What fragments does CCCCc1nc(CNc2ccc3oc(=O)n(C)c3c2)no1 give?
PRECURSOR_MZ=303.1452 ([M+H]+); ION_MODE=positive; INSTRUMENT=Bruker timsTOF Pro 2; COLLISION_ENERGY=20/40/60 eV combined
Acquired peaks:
119.061 15
134.072 20
146.071 22
147.079 15
148.040 14
158.071 30
162.067 32
175.051 42
175.098 93
177.067 30
190.062 16
202.061 26
219.088 71
241.145 21
259.156 100
303.146 30
Collision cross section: 176.0
